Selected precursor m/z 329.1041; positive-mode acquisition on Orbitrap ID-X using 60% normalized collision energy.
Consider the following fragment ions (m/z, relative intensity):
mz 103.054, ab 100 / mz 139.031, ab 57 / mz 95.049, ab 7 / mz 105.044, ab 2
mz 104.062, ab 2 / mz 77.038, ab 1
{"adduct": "[M+H]+", "neutral_mass": "328.0979", "precursor_ion": "C18H18ClN2O2+", "fragments": "139.031 C8H8Cl+, 103.054 C8H7+", "formula": "C18H17ClN2O2", "rdbe": "11", "groups": "imide; secondary amine; benzene ring; aryl chloride", "smiles": "O=C1CC(NCCc2ccccc2Cl)C(=O)N1c1ccccc1"}
